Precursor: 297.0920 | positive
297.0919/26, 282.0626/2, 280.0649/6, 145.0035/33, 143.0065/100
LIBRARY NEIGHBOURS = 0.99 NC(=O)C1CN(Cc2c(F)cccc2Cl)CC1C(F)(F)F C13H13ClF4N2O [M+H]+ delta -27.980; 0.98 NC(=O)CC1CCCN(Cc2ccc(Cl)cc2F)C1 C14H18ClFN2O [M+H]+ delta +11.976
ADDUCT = [M+H]+
FORMULA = C13H14ClFN4O
NEUTRAL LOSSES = H3N (ammonia) to 280.0649
SMILES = CCCc1nc(C(N)=O)nn1Cc1ccc(Cl)cc1F
INSTRUMENT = Bruker timsTOF Pro 2
COLLISION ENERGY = 20 eV
CCS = 167.2
